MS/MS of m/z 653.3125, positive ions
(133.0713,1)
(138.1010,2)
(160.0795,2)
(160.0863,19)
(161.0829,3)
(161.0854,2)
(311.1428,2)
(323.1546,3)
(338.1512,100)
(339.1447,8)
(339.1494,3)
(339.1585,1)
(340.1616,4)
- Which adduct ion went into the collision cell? [2M+Na]+
- what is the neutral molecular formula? C15H18FN7
- Fragmentation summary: 338.1512 C15H18FN7Na+, 161.0829 C8H9N4+
- functional_groups: secondary amine; benzene ring; pyrazole; aryl fluoride
- What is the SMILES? Cc1ccc(F)c(-n2nnnc2CNC(C)Cn2cccn2)c1
- MS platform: Bruker timsTOF Pro 2
- CE: stepped 20/40/60 eV
- Collision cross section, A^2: 250.4
